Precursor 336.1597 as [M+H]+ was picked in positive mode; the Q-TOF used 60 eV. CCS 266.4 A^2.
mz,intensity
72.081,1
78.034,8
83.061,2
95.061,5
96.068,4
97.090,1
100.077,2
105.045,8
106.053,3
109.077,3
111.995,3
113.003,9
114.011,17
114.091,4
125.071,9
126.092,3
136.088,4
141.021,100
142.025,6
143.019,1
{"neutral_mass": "335.1513", "candidate_formulas": "C13H23ClFN5O2 (0.0 ppm), C9H24F2N5O4P (-2.9 ppm), C16H22ClN5O (+3.4 ppm); 44 CHNOPSFCl formulas within 10 ppm", "formula": "C16H22ClN5O", "smiles": "CCN1CCOC(CNc2ccncc2Cl)C1c1ccnn1C"}
